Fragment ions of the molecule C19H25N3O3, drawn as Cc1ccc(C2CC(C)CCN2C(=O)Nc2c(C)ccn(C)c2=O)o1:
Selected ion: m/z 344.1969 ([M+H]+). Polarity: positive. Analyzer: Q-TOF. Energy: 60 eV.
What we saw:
80.0498 7 C5H6N+
82.0653 14 C5H8N+
94.0657 15 C6H8N+
95.0495 24 C6H7O+
95.0606 6 C5H7N2+
96.0685 10 C5H8N2+
109.0764 47 C6H9N2+
110.0602 9 C6H8NO+
111.0920 5 C6H11N2+
121.0762 6 C7H9N2+
124.0635 21 C6H8N2O+
137.0713 36 C7H9N2O+
139.0870 100 C7H11N2O+
165.0663 42 C8H9N2O2+
